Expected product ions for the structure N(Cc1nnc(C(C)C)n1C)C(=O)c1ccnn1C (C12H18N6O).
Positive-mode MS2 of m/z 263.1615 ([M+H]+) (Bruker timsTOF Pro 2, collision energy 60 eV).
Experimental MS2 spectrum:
ABUNDANT (over 30%): 109.0404 [C5H5N2O+] 110.0720 [C5H8N3+]
LESS ABUNDANT (5 to 30%): 84.0815 94.0661 111.0796 126.1031 [C6H12N3+]
LOW ABUNDANCE (up to 5%): 80.0504 81.0462 [C4H5N2+] 84.0562 [C3H6N3+] 112.0877 [C5H10N3+] 122.0719 [C6H8N3+] 124.0882 [C6H10N3+] 138.1039 [C7H12N3+] 139.0983 [C6H11N4+] 165.0779 [C7H9N4O+]
Collision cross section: 165.2
